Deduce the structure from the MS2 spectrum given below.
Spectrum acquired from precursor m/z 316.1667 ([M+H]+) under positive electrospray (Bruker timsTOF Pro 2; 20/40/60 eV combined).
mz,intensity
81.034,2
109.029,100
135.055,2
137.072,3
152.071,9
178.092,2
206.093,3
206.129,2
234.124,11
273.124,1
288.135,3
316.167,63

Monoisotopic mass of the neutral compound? 315.1583. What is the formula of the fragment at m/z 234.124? C12H16N3O2+. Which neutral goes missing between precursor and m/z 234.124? C5H6O. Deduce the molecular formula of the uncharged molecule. C17H21N3O3. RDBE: 9. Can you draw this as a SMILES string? CCOc1cccc(N2CCN(C(=O)c3occc3C)CC2)n1.
